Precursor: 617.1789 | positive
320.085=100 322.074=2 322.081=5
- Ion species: [2M+Na]+
- Deduce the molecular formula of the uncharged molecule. C13H16FN3O2S
- Parent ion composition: C26H32F2N6NaO4S2+
- Instrument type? Bruker timsTOF Pro 2
- CE: 20 eV
- CCS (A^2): 236.2
